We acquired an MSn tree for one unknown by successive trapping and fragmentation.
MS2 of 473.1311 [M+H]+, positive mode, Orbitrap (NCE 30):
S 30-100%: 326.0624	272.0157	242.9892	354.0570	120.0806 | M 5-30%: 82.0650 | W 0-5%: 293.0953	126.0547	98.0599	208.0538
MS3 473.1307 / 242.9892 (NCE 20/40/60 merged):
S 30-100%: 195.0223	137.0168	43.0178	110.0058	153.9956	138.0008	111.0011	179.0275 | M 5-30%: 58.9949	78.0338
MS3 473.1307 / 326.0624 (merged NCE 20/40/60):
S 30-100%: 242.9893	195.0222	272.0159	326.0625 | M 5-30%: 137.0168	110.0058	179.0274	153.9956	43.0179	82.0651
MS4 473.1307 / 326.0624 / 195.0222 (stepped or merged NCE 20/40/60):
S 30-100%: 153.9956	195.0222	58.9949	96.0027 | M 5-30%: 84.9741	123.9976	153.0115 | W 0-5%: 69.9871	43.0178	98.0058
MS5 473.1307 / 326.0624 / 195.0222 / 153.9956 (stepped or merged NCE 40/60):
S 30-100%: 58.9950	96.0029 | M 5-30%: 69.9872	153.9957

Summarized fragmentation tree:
C22H25N4O4S2+, minus C14H18N2O gives C8H7N2O3S2+
C22H25N4O4S2+, minus C9H9NO gives C13H16N3O3S2+
Formula: C22H24N4O4S2
Smiles: Cc1nc(-c2cc(S(=O)(=O)N3CCC(C(=O)N4CCc5ccccc54)CC3)c(C)s2)no1
